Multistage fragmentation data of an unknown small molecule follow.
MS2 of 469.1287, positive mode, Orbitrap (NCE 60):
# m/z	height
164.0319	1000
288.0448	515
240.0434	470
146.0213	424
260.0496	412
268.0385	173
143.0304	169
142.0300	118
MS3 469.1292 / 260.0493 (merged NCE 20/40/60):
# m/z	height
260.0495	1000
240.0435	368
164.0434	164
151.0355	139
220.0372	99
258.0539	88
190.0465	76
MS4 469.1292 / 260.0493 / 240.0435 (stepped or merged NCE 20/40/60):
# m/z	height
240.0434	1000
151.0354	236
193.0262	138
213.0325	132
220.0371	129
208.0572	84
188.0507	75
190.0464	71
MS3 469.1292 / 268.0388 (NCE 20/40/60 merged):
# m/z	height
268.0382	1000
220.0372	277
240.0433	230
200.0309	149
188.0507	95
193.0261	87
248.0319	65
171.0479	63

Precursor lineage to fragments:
C21H18F5N4O3+, minus C9H11N3O3 gives C12H7F5N+, minus FH gives C12H6F4N+
Question: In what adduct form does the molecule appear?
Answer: [M+H]+
Question: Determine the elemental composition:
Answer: C21H17F5N4O3
Question: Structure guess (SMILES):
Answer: CN1CCCn2c1cc(OCc1cc(F)c(Oc3ccc(C(F)(F)F)nc3)c(F)c1)nc2=O
Question: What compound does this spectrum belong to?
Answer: Lp-PLA2-IN-1
